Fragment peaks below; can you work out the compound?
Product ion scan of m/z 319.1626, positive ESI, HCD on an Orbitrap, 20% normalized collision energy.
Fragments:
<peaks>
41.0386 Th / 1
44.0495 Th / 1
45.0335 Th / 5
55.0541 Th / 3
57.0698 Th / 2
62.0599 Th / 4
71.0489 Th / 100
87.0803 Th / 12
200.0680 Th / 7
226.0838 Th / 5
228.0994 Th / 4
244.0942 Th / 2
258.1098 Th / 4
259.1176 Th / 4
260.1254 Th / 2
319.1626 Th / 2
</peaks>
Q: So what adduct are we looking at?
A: [M+H]+
Q: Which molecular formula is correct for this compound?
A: C15H21F3N2O2
Q: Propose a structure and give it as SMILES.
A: COCCCCC(=NOCCN)c1ccc(C(F)(F)F)cc1
Q: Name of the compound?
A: fluvoxamine
